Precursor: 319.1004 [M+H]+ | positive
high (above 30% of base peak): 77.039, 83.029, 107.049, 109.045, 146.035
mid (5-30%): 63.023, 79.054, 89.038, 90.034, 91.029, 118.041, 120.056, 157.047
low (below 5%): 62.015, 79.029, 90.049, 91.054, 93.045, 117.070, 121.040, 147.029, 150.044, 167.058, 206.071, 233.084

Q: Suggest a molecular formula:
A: C15H12F2N4O2
Q: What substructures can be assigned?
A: amide, benzene ring, pyrazole
Q: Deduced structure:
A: O=C(NCc1cccc(OC(F)F)c1)c1cnn2ncccc12
Q: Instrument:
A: Bruker timsTOF Pro 2
Q: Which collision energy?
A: 60 eV
Q: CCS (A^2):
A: 174.2
